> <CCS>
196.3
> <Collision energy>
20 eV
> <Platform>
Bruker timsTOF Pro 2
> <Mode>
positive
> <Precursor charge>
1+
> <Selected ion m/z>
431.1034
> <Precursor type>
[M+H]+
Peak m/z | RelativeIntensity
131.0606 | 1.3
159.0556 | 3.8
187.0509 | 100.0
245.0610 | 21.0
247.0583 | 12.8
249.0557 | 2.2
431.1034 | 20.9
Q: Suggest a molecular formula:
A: C21H20Cl2N4O2
Q: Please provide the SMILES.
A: O=C(Cn1c(=O)cnc2ccccc21)N1CCCN(c2ccc(Cl)c(Cl)c2)CC1
